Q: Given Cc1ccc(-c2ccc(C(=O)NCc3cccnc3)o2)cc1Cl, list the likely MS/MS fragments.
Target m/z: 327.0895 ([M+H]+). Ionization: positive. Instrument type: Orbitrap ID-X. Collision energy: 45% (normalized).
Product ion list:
92.0491  83 (C6H6N+)
107.0600  8 (C6H7N2+)
110.0597  12
135.0550  9 (C7H7N2O+)
163.0306  25 (C10H8Cl+)
219.0206  100 (C12H8ClO2+)
309.0789  25 (C18H14ClN2O+)
327.0891  41 (C18H16ClN2O2+)
